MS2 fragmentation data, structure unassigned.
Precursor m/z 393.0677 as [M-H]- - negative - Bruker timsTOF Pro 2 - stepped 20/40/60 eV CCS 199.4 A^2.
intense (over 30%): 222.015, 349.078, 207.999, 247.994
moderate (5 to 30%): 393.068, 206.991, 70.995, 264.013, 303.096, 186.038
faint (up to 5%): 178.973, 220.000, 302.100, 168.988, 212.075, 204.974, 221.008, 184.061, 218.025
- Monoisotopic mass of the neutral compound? 394.0754
- Identify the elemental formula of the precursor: C18H18ClN2O4S-
- Key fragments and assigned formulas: 349.078 C17H18ClN2O2S-; 247.994 C12H7ClNOS-; 207.999 C10H7ClNS-; 186.038 C11H8NS-; 178.973 C9H4ClS-
- Formula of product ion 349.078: C17H18ClN2O2S-
- Losses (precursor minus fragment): CO2 (carbon dioxide) to 349.078
- What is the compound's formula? C18H19ClN2O4S
- Equivalents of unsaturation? 10
- Substructures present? carboxylic acid; amide; benzene ring; thiazole; aryl chloride
- Give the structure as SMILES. Cc1nc(-c2cccc(Cl)c2)sc1C(=O)N(CC(=O)O)C1CCOCC1
